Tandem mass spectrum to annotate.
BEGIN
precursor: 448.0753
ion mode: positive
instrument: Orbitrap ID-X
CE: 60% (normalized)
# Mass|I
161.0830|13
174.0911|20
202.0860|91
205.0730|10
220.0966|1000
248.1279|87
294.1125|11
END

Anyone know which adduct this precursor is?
[M+H]+
What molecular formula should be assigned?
C21H22BrNO5
Groups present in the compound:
ester; ketone; benzene ring; aryl bromide
Identify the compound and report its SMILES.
CCOC(=O)C1=C(CC)NC2=C(C(=O)CCC2)C1c1cc2c(cc1Br)OCO2
